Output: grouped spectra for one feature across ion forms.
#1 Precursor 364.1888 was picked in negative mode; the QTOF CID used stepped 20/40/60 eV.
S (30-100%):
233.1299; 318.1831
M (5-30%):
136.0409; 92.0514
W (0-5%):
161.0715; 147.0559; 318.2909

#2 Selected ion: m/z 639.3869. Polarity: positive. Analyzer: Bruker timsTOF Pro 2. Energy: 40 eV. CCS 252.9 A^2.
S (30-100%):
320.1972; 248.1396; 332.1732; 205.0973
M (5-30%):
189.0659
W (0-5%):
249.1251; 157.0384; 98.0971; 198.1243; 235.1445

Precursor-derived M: 319.1906 from 364.1888 as [M+HCOO]-; 319.1898 from 639.3869 as [2M+H]+.
{"formula": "C17H25N3O3", "fragments": "from the [M+HCOO]- precursor, 318.1831 C17H24N3O3-; 233.1299 C13H17N2O2-; 92.0514 C6H6N-", "smiles": "CC(C)NC(=O)Nc1cccc(C(=O)N2CCOCC2(C)C)c1"}
